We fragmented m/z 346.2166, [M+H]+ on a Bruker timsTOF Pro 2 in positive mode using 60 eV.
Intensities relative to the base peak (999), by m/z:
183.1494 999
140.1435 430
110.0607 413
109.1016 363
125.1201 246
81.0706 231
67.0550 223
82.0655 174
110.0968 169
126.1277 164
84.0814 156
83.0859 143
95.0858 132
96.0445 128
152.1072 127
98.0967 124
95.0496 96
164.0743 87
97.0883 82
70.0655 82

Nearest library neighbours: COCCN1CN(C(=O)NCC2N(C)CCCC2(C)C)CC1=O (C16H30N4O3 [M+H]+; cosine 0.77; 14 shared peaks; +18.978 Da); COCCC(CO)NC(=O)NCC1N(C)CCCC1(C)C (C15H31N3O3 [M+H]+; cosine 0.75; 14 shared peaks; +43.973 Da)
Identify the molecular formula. C16H31N3O3S
Which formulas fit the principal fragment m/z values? 183.1494 C10H19N2O+; 140.1435 C9H18N+; 125.1201 C8H15N+; 110.0607 C6H8NO+; 109.1016 C8H13+
Double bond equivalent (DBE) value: 3
2D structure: CC1CN(C(=O)NCC2N(C)CCCC2(C)C)CCS(=O)(=O)C1
